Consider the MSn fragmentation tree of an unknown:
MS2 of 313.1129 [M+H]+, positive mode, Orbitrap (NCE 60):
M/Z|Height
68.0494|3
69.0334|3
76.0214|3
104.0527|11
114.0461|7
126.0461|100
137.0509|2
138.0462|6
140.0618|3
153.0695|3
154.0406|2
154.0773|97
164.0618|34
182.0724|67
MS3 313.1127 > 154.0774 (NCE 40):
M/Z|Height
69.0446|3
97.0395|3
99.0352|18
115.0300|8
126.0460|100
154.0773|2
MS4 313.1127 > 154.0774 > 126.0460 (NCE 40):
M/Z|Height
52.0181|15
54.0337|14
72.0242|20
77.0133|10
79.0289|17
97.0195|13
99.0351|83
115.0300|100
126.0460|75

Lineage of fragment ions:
C13H18FN4O2S+ -(C6H9NO2S)-> C7H9FN3+ -(C2H4)-> C5H5FN3+
Proposed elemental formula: C13H17FN4O2S
Structure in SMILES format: O=C(C1CN(c2ncc(F)cn2)CCO1)N1CCSCC1
